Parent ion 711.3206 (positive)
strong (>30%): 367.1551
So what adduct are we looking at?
[2M+Na]+
Which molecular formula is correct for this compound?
C18H21FN4O2
Formula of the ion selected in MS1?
C36H42F2N8NaO4+
Instrument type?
Bruker timsTOF Pro 2
Energy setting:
20 eV
CCS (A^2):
279.3
